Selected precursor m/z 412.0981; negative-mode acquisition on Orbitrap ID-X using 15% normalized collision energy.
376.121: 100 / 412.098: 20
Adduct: [M+Cl]-
Neutral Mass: 377.1288
Formula: C20H16FN5O2
Precursor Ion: C20H16ClFN5O2-
Fragments: 376.121 C20H15FN5O2-
Smiles: O=C(Cn1nnc2ccccc21)NCc1ccc(Oc2cccnc2)c(F)c1
